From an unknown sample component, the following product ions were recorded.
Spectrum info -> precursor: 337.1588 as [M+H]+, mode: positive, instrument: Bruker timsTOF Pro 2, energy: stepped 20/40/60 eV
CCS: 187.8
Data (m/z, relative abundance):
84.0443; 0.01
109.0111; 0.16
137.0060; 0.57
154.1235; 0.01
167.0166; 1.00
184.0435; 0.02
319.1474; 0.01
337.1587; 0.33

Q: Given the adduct [M+H]+, what is the neutral mass? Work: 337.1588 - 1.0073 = 336.1515 Da.
Filtering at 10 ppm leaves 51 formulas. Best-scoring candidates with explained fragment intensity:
C15H18F2N6O +1.5 ppm, 59%
C17H24N2O3S +2.3 ppm, 100%
C18H17FN6 +4.9 ppm, 57%
C11H25N6O2PS +5.3 ppm, 100%
C10H21FN8O2S +6.8 ppm, 100%
Coverage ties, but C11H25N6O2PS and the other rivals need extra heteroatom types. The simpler C17H24N2O3S is right (+2.3 ppm; RDBE 7).
Fragments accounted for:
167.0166 C8H7O2S+, loss of C9H18N2O
137.0060 C7H5OS+, loss of C10H20N2O2
109.0111 C6H5S+, loss of C11H20N2O3
Q: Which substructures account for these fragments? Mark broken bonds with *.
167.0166 *C(=O)c1cc2c(s1)CCOC2
137.0060 *c1cc2c(s1)CCOC2
Structure: CC(C)(C)C1NC(=O)CCC1NC(=O)c1cc2c(s1)CCOC2 (C17H24N2O3S).
